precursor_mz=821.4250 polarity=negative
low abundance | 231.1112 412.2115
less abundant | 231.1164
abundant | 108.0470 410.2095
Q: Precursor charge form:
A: [2M-H]-
Q: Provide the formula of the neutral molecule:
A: C23H29N3O4
Q: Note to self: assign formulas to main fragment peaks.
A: 410.2095 C23H28N3O4-, 108.0470 C6H6NO-
Q: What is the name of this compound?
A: N-(2-hydroxyphenyl)-1-({[(3-methoxyphenyl)methyl](methyl)carbamoyl}methyl)piperidine-4-carboxamide
Q: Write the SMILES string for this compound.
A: COc1cccc(CN(C)C(=O)CN2CCC(C(=O)Nc3ccccc3O)CC2)c1
Q: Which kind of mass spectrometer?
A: Bruker timsTOF Pro 2
Q: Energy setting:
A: 60 eV
Q: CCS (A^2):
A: 281.0
